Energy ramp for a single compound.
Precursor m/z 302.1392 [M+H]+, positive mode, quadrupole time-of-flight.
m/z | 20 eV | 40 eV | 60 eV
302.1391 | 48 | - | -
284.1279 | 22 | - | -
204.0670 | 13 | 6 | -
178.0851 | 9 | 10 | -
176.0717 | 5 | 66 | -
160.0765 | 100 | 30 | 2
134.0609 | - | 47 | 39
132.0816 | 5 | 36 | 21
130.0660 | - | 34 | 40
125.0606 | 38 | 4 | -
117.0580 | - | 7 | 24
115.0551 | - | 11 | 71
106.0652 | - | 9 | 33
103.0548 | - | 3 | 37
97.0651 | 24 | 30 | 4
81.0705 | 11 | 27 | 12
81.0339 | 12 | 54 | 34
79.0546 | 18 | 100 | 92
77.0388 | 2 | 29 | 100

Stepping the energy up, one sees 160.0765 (C10H10NO+) lose its lead to 77.0388 (C6H5+).
Can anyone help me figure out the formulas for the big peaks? 284.1279 C17H18NO3+; 204.0670 C11H10NO3+; 176.0717 C10H10NO2+; 160.0765 C10H10NO+; 134.0609 C8H8NO+; 132.0816 C9H10N+; 130.0660 C9H8N+; 125.0606 C7H9O2+. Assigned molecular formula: C17H19NO4. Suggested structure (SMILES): O=C(Nc1ccc(C2CC2C(=O)O)cc1)C1CC2CCC1O2.
